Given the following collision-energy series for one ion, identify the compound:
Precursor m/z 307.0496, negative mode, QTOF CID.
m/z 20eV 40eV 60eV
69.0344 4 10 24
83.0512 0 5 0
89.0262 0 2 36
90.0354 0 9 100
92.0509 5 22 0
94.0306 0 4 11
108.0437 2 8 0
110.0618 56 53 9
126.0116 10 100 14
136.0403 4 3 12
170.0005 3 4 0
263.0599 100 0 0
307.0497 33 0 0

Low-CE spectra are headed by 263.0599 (C13H12ClN2O2-); high-CE spectra are headed by 90.0354 (C6H4N-).
- How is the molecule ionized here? [M-H]-
- Major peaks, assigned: 263.0599 C13H12ClN2O2-; 126.0116 C6H5ClN-; 110.0618 C6H8NO-; 94.0306 C5H4NO-; 92.0509 C6H6N-; 90.0354 C6H4N-
- Molecular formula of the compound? C14H13ClN2O4
- Deduced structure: Cc1noc(C)c1CC(=O)Nc1cc(C(=O)O)ccc1Cl
